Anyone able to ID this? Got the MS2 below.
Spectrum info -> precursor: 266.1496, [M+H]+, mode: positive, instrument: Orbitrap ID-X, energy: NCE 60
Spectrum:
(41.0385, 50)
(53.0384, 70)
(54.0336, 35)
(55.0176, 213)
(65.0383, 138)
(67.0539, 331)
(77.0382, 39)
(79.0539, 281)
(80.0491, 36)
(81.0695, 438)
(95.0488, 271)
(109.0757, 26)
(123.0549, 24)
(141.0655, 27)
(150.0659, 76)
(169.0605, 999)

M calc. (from [M+H]+): 266.1496 - 1.0073 = 265.1423 Da
There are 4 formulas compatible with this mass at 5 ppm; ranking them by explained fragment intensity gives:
C13H19N3O3 -1.2 ppm, 100%
C11H21F2N3S -0.4 ppm, 79%
C7H20N7O2P +2.7 ppm, 63%
C8H20ClN7O +2.0 ppm, 37%
The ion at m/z 95.0488 discriminates the candidates: C13H19N3O3 gives C6H7O+, while C11H21F2N3S offers no subformula.
Formula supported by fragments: C13H19N3O3, -1.2 ppm, RDBE 6.
MS2 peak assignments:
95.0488 C6H7O+, loss of C7H13N3O2
81.0695 C6H9+, loss of C7H11N3O3
79.0539 C6H7+, loss of C7H13N3O3
67.0539 C5H7+, loss of C8H13N3O3
55.0176 C3H3O+, loss of C10H17N3O2
Cleaved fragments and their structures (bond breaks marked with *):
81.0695 *CC1CCCC1*
79.0539 *CC1CCCC1*
67.0539 *C1CCCC1*
55.0176 *CCC(*)O
Result: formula C13H19N3O3, SMILES Cc1n[nH]c(=O)c(C(=O)NCC2CCCC2O)c1C
